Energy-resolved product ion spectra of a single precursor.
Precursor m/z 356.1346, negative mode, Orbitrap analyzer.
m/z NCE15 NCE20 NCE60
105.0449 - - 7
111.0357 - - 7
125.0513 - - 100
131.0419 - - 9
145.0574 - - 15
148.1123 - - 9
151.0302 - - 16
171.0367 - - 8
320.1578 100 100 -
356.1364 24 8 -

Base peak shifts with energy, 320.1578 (C17H20F2N3O-) first, then 125.0513 (C6H6FN2-) at the top of the ramp.
adduct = [M+Cl]-
formula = C17H21F2N3O
smiles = CCC(C)c1ccc(NC(=O)Cn2nc(C(F)F)cc2C)cc1
name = N-(4-sec-butylphenyl)-2-[3-(difluoromethyl)-5-methyl-1H-pyrazol-1-yl]acetamide
